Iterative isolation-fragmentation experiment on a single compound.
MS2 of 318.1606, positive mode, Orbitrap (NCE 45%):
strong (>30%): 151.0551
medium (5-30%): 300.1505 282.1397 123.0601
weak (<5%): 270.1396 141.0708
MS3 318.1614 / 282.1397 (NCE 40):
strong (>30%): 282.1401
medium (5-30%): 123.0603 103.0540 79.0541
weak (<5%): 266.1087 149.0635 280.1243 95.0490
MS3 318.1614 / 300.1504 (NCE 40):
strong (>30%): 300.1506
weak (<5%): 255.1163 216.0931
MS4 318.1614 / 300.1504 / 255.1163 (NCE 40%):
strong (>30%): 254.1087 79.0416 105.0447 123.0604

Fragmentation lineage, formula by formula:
C17H21FN3O2+, minus H4O2 gives C17H17FN3+
C17H21FN3O2+, minus H2O gives C17H19FN3O+, minus C2H5O gives C15H14FN3+
ADDUCT: [M+H]+
FORMULA: C17H20FN3O2
SMILES: Cc1cc(C(=O)Nc2cc(C3CCOCC3)[nH]n2)cc(C)c1F
